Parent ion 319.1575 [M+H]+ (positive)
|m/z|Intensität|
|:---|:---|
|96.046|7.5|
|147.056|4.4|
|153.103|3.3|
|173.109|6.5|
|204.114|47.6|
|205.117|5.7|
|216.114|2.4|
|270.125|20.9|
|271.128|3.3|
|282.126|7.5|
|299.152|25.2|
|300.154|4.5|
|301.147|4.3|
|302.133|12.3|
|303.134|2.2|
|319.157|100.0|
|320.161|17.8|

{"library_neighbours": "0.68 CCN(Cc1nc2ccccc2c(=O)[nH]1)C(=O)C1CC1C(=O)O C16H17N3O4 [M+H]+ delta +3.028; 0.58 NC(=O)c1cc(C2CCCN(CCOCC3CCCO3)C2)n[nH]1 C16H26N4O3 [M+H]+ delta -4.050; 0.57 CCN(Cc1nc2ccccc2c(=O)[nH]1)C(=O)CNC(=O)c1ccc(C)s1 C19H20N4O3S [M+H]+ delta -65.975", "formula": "C16H19FN4O2", "fragments": "302.133 C16H17FN3O2+, 299.152 C16H19N4O2+, 282.126 C16H16N3O2+, 270.125 C15H16N3O2+, 173.109 C8H14FN2O+", "groups": "amide; secondary amine; benzene ring; pyrrolidine; pyrimidine", "name": "N-ethyl-3-fluoro-N-[(4-oxo-3,4-dihydroquinazolin-2-yl)methyl]pyrrolidine-3-carboxamide", "smiles": "CCN(Cc1nc2ccccc2c(=O)[nH]1)C(=O)C1(F)CCNC1", "instrument": "Bruker timsTOF Pro 2", "collision_energy": "20 eV", "ccs": "169.3"}
